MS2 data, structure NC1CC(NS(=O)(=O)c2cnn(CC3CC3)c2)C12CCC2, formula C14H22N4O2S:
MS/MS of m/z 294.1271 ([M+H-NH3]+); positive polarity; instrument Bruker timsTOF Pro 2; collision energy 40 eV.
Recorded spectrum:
67.0547 Th, 10 [C5H7+]
78.0323 Th, 12 [C5H4N+]
94.0669 Th, 9
111.0422 Th, 19
113.0272 Th, 11
119.0615 Th, 14 [C7H7N2+]
120.0667 Th, 9 [C7H8N2+]
120.0818 Th, 9
121.0768 Th, 100 [C7H9N2+]
130.9913 Th, 31 [C3H3N2O2S+]
135.0414 Th, 10
185.0351 Th, 19
Collision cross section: 166.0
